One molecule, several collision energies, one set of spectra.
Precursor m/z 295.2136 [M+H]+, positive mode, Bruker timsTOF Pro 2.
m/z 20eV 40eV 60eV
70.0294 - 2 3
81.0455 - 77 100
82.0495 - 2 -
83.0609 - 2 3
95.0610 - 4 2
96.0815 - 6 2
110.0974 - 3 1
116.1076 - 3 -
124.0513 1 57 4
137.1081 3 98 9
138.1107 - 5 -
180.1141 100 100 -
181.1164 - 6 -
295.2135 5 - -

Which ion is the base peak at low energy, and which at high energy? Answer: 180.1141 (C9H14N3O+) and 81.0455 (C4H5N2+), respectively.
1. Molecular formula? C15H26N4O2
2. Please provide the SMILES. C1(CC)COCCN1C(=O)NCc1nccn1CC(C)C
